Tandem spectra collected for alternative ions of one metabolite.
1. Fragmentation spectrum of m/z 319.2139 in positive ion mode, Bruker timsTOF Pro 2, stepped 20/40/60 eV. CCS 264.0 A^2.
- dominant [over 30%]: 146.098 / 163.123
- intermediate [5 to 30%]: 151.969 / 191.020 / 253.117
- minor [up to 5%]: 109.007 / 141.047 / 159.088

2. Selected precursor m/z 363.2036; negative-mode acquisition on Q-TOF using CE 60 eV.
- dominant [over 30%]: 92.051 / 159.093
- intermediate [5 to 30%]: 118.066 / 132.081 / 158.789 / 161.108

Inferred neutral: 318.2066 from 319.2139 as [M+H]+; 318.2054 from 363.2036 as [M+HCOO]-
Determine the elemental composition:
C17H26N4O2
Fragment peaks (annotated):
from the [M+H]+ precursor, 163.123 C10H15N2+; 146.098 C10H12N+
Give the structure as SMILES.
CC(C)C(=O)NCCNC(=O)N1CCC(Nc2ccccc2)C1
